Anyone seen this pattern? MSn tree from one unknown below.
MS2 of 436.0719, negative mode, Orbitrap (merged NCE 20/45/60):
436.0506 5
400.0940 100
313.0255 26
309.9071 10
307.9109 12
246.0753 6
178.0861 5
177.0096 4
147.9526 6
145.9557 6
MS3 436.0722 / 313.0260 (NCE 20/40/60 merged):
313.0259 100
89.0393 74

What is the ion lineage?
C21H20Cl2NO5-, minus C4H10ClNO gives C17H10ClO4-
- Adduct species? [M+Cl]-
- What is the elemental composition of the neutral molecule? C21H20ClNO5
- Deduced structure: CN1CCC(c2c(O)cc(O)c3c(=O)cc(-c4ccccc4Cl)oc23)C1CO
- Compound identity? riviciclib
